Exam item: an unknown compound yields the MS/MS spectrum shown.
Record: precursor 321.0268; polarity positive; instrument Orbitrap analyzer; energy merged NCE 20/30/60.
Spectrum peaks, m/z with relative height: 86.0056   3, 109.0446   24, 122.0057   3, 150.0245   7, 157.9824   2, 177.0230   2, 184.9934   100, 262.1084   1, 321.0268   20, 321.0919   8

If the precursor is [M+H]+, then M = 321.0268 - 1.0073 = 320.0195 Da.
Searched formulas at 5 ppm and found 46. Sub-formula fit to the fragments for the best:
C10H7F3N4O3S +1.3 ppm, 99%
C13H9FN4OS2 -2.1 ppm, 99%
C7H8F4N4O4S -2.2 ppm, 99%
C15H10ClFN2OS +2.8 ppm, 99%
C15H10ClFN2OS and C10H7F3N4O3S tie on the fragments. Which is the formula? C15H10ClFN2OS (+2.8 ppm, RDBE 11).
Main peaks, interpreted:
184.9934 C7H6ClN2S+, loss of C8H5FO
150.0245 C7H6N2S+, loss of C8H5ClFO
109.0446 C7H6F+, loss of C8H5ClN2OS; fluorobenzyl
Rough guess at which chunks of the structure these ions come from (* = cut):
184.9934 *Nc1nc2c(Cl)cccc2s1
150.0245 *Nc1nc2c(*)cccc2s1
109.0446 *Cc1ccc(F)cc1
Best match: O=C(Cc1ccc(F)cc1)Nc1nc2c(Cl)cccc2s1 [C15H10ClFN2OS]
